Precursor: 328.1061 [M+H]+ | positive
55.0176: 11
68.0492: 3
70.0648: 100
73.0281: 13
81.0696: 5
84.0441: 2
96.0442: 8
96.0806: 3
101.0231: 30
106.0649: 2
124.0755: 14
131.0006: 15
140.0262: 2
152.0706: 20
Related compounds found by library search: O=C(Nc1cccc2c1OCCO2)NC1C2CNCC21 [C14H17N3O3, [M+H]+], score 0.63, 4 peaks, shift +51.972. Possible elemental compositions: C14H18ClN3O4 (+0.7 ppm), C10H19F2N5OS2 (-3.3 ppm), C12H17N5O4S (-4.0 ppm), C12H23ClNO5P (-4.3 ppm); 30 CHNOPSFCl formulas within 5 ppm. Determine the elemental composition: C14H18ClN3O4. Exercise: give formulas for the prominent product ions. 152.0706 C8H10NO2+; 131.0006 C4H4ClN2O+; 124.0755 C7H10NO+; 101.0231 C4H5O3+; 70.0648 C4H8N+. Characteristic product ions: 70.0648 = pyrrolinium (proline/pyrrolidine immonium). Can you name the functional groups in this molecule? ester, amide, pyrrolidine, pyrimidine, aryl chloride. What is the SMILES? CCOC(=O)CCC(=O)N1CCC(Oc2ncc(Cl)cn2)C1. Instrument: Orbitrap ID-X. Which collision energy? NCE 60.
